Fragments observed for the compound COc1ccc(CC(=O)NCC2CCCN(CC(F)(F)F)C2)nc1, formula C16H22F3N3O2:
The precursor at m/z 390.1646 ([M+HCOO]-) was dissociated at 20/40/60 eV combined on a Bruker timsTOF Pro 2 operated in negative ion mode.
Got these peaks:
344.1591 999
122.0611 921
107.0377 722
106.0303 63
324.1499 21
